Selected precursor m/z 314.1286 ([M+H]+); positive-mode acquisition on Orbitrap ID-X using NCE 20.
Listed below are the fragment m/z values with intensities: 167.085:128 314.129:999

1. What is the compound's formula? C20H15N3O
2. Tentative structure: O=C(Cn1nnc2ccccc21)c1ccc(-c2ccccc2)cc1
